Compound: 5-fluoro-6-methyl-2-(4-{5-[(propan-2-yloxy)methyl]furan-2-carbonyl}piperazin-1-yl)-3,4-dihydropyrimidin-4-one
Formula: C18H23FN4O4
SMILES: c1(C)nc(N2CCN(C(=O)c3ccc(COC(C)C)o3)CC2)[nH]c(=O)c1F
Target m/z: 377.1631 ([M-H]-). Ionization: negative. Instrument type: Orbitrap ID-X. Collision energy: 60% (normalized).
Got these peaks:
strong (>30%): 41.9980 [CNO-] 168.0570
medium (5-30%): 65.9979 67.0295 166.0411 194.0725
weak (<5%): 139.0762 [C8H11O2-]
